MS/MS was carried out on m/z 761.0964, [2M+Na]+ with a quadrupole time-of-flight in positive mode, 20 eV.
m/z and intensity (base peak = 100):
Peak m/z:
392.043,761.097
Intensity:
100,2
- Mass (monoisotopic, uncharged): 369.0532
- Formula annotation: C16H11N5O4S
- Give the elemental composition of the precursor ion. C32H22N10NaO8S2+
